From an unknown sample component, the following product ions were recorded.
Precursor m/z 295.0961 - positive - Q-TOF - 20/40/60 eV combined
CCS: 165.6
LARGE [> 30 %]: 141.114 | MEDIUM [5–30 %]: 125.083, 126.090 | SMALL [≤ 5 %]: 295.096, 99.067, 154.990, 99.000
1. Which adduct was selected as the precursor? [M+H]+
2. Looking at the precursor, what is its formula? C13H16ClN4O2+
3. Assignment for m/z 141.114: C6H13N4+
4. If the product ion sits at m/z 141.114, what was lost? C7H3ClO2
5. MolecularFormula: C13H15ClN4O2
6. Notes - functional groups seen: amide; phenol; benzene ring; aryl chloride
7. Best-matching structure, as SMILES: CC(C)c1nc(NC(=O)c2c(O)cccc2Cl)n(C)n1
